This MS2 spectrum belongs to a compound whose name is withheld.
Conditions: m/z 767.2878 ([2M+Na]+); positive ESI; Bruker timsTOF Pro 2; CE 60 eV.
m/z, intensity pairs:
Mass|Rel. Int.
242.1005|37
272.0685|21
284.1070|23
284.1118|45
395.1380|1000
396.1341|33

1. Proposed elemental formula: C20H21FN2O4
2. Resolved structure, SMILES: O=C(COc1ccccc1F)Nc1cccc(C(=O)N2CCC(O)CC2)c1
